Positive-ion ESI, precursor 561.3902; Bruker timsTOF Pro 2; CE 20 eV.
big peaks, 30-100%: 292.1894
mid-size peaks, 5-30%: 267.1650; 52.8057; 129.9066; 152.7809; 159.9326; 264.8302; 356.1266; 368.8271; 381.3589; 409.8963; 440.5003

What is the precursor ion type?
[2M+Na]+
Monoisotopic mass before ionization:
269.1991
What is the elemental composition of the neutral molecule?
C15H27NO3
